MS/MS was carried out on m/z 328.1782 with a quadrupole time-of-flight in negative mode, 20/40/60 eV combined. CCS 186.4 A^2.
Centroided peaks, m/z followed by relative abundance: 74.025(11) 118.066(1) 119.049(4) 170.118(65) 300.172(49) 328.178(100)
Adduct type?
[M-H]-
What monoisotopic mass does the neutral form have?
329.1852
Candidate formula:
C17H23N5O2
SMILES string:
CC1CCCCC1OCC(=O)NCc1ccc(-c2nnn[nH]2)cc1
Molecule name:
2-[(2-methylcyclohexyl)oxy]-N-{[4-(1H-1,2,3,4-tetrazol-5-yl)phenyl]methyl}acetamide
